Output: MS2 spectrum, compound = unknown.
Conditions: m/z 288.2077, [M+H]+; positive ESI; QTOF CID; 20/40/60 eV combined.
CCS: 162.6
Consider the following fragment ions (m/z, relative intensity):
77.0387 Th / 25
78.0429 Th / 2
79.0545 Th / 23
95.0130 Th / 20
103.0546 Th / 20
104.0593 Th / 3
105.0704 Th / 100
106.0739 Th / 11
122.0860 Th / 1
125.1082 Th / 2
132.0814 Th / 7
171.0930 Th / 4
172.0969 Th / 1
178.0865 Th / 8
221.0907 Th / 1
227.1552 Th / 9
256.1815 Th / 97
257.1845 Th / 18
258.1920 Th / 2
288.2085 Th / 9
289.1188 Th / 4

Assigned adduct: [M+H]+. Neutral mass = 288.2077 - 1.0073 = 287.2004 Da.
Within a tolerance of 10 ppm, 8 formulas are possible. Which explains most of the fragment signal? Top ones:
C14H26FN3O2 -1.7 ppm, 11%
C17H25N3O +2.3 ppm, 80%
C7H23F2N9O +3.7 ppm, 59%
C10H22FN9 +7.7 ppm, 45%
C17H25N3O was retained as the molecular formula: +2.3 ppm, RDBE 7, best fragment agreement.
Explained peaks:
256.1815 C16H22N3+, loss of methanol (CH4O)
227.1552 C15H19N2+, loss of C2H7NO
171.0930 C11H11N2+, loss of C6H15NO
132.0814 C9H10N+, loss of C8H16N2O
105.0704 C8H9+, loss of C9H17N3O
103.0546 C8H7+, loss of C9H19N3O
79.0545 C6H7+, loss of C11H19N3O
77.0387 C6H5+, loss of C11H21N3O; phenyl
Assign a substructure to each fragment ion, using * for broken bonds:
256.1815 *Cc1cccc(CNCc2c[nH]nc2C(C)(C)C)c1
132.0814 *CNCc1cccc(C*)c1
105.0704 *Cc1cccc(C*)c1
103.0546 *Cc1cccc(C*)c1
Assigned: [(3-tert-butyl-1H-pyrazol-4-yl)methyl]({[3-(methoxymethyl)phenyl]methyl})amine / C17H25N3O / COCc1cccc(CNCc2c[nH]nc2C(C)(C)C)c1
